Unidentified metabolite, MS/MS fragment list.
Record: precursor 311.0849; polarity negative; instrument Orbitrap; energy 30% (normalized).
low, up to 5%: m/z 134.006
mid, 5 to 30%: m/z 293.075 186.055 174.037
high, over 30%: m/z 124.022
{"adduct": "[M-H]-", "neutral_mass": "312.0932", "precursor_ion": "C17H15N2O2S-", "fragments": "186.055 C11H8NO2-; 174.037 C10H8NS-; 124.022 C6H6NS-", "formula": "C17H16N2O2S", "rdbe": "11", "groups": "amide, lactam, thioether, benzene ring", "name": "2-(4-oxo-2,3,4,5-tetrahydro-1,5-benzothiazepin-3-yl)-N-phenylacetamide", "smiles": "O=C(CC1CSc2ccccc2NC1=O)Nc1ccccc1"}
